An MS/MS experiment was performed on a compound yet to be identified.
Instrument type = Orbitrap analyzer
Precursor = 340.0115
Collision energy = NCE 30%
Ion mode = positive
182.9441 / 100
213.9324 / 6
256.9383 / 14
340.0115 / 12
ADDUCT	[M+H]+
FORMULA	C13H14BrN3OS
SMILES	s1nc(C(C)(C)C)nc1NC(=O)c1ccccc1Br
NAME	2-bromo-N-(3-tert-butyl-1,2,4-thiadiazol-5-yl)benzamide
